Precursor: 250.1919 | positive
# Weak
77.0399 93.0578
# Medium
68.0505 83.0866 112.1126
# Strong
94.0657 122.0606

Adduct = [M+H]+
Formula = C14H23N3O
Precursor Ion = C14H24N3O+
Fragments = 122.0606 C7H8NO+, 112.1126 C7H14N+, 94.0657 C6H8N+, 83.0866 C6H11+, 68.0505 C4H6N+
Smiles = CC1CCNCCC1NCc1cnc(C2CC2)o1
Instrument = Bruker timsTOF Pro 2
Collision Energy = 40 eV
Ccs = 162.7
